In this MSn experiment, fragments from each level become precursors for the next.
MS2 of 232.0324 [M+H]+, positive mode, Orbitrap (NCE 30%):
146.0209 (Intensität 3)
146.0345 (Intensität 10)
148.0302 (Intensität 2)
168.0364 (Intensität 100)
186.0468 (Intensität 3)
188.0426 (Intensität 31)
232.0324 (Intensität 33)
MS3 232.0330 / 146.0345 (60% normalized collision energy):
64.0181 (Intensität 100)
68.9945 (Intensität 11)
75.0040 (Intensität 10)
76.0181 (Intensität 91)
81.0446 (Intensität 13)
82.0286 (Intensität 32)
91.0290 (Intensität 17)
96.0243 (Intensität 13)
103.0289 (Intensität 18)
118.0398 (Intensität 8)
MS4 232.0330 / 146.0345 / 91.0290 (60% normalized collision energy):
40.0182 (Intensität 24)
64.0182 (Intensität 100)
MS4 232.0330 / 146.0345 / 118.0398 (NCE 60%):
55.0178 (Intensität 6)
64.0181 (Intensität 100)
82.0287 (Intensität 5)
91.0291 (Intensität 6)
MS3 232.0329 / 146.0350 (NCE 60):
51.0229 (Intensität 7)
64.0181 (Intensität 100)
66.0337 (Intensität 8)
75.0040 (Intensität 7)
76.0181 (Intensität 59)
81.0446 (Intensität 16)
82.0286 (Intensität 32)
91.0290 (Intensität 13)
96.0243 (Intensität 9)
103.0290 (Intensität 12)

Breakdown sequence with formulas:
C8H5F3N3O2+, minus CHF3O gives C7H4N3O+, minus C2HNO gives C5H3N2+
C8H5F3N3O2+, minus CHF3O gives C7H4N3O+, minus CO gives C6H4N3+
{"formula": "C8H4F3N3O2", "name": "8-(trifluoromethyl)-[1,2,4]triazolo[4,3-a]pyridine-3-carboxylic acid", "smiles": "O=C(O)c1nnc2c(C(F)(F)F)cccn12"}
